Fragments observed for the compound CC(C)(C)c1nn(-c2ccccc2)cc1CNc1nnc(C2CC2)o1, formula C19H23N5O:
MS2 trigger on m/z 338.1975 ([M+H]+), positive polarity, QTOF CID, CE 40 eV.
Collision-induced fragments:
84.081:100 127.054:7 130.066:5 138.049:4 153.070:23 157.077:50[C10H9N2+] 158.076:3 173.108:4 185.071:13 185.084:3 268.147:5
